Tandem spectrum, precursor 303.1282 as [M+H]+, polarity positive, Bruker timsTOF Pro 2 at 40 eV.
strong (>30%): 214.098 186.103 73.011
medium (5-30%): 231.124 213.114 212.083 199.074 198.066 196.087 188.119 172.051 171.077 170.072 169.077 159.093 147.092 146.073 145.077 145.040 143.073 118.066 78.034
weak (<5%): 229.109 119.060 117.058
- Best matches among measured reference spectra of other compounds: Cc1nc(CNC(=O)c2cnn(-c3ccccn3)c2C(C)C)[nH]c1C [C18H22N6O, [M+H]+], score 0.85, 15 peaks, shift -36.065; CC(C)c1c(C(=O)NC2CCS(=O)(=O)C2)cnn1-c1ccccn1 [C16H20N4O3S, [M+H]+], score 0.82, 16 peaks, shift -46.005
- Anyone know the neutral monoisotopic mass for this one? 302.1201
- Possible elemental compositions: C7H20ClFN8S (+1.7 ppm), C15H18N4OS (+2.6 ppm), C13H20FN2O3P (+4.5 ppm), C17H19ClN2O (+7.7 ppm), C12H24F2O2S2 (+7.8 ppm); 40 CHNOPSFCl formulas within 10 ppm
- Proposed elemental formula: C15H18N4OS
- Peak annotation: 214.098 C12H12N3O+, 186.103 C11H12N3+, 73.011 C3H5S+
- Which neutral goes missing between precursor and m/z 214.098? C3H7NS
- Proposed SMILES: c1cccnc1-n1ncc(C(=O)NC2CSC2)c1C(C)C
- What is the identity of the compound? 5-(propan-2-yl)-1-(pyridin-2-yl)-N-(thietan-3-yl)-1H-pyrazole-4-carboxamide
